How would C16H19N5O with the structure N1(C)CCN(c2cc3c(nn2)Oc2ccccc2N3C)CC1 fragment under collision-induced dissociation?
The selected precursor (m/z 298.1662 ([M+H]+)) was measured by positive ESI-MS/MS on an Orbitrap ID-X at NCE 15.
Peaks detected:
strong (>30%): 298.1675 [C16H20N5O+]
medium (5-30%): 241.1092 [C13H13N4O+]
